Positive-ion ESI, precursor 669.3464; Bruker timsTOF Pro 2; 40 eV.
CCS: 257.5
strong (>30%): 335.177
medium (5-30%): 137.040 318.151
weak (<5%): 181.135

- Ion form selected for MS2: [2M+H]+
- What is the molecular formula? C18H23FN2O3
- Which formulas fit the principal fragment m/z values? 335.177 C18H24FN2O3+, 137.040 C8H6FO+
- Structure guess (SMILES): Cc1cccc(C(=O)N2CCC(C3OCCC3C(N)=O)CC2)c1F
